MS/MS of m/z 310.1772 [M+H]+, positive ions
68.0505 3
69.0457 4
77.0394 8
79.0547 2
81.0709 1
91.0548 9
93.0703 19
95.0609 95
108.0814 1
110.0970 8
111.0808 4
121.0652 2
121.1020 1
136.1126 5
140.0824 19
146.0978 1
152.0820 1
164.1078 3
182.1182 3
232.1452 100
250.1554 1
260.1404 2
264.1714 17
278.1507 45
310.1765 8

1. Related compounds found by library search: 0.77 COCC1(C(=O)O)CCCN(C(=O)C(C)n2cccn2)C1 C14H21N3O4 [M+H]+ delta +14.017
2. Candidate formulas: C15H23N3O4 (+3.5 ppm), C13H25F2N3OS (+4.2 ppm), C13H20FN7O (-4.6 ppm); 22 CHNOPSFCl formulas within 10 ppm
3. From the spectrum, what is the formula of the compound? C15H23N3O4
4. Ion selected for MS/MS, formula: C15H24N3O4+
5. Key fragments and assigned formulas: 278.1507 C14H20N3O3+, 232.1452 C13H18N3O+, 95.0609 C5H7N2+
6. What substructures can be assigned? carboxylic acid; amide; methoxy; pyrazole
7. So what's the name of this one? 2-(3-methoxycyclohexyl)-2-[2-(1H-pyrazol-1-yl)propanamido]acetic acid
8. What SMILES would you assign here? COC1CCCC(C(NC(=O)C(C)n2cccn2)C(=O)O)C1
9. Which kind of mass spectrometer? Bruker timsTOF Pro 2
10. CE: stepped 20/40/60 eV
